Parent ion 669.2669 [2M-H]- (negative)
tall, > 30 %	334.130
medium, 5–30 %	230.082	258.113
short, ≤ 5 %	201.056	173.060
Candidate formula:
C17H21NO6
Which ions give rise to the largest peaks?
334.130 C17H20NO6-; 258.113 C15H16NO3-; 230.082 C13H12NO3-; 201.056 C12H9O3-
Please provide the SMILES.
COCCN(CC(=O)O)C(=O)C1CC1c1ccc2c(c1)OCCO2
Instrument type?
Bruker timsTOF Pro 2
Energy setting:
20/40/60 eV combined
CCS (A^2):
242.9
